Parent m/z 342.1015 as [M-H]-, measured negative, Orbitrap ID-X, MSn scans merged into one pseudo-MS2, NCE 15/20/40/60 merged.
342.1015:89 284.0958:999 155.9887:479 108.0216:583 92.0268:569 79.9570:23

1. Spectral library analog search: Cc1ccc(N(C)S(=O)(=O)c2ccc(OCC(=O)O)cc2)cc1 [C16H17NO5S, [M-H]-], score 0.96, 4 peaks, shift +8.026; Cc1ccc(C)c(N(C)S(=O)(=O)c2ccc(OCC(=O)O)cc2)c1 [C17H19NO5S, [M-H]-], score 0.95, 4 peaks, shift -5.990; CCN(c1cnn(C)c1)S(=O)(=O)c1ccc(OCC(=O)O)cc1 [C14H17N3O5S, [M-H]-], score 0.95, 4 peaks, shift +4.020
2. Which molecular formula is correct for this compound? C15H21NO6S
3. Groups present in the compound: carboxylic acid; sulfonamide; benzene ring
4. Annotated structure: CN(CC1CCOCC1)S(=O)(=O)c1ccc(OCC(=O)O)cc1
